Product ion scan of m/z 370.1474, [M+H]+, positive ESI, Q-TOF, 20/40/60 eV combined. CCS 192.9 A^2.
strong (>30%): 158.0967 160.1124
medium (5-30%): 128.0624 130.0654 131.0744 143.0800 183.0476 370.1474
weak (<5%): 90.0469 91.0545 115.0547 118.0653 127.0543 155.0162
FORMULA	C21H23NO3S
NAME	1-{2',3'-dihydro-1'H-spiro[cyclopropane-1,4'-isoquinolin]-2'-yl}-2-[3-(ethanesulfonyl)phenyl]ethan-1-one
SMILES	CCS(=O)(=O)c1cccc(CC(=O)N2Cc3ccccc3C3(CC3)C2)c1
